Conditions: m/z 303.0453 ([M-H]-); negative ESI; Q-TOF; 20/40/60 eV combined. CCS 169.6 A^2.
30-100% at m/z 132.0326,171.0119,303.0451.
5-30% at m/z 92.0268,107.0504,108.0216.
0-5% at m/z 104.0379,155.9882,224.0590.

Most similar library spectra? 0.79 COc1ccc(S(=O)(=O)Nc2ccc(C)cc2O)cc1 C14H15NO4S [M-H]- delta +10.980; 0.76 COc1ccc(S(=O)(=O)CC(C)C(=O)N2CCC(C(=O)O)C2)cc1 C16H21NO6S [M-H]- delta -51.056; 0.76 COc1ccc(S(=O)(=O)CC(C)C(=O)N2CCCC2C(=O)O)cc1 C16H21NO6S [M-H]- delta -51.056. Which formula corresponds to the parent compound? C14H12N2O4S. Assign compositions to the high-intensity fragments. 171.0119 C7H7O3S-; 155.9882 C6H4O3S-; 132.0326 C7H4N2O-; 107.0504 C7H7O-; 92.0268 C6H4O-. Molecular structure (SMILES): COc1ccc(S(=O)(=O)Nc2noc3ccccc23)cc1.
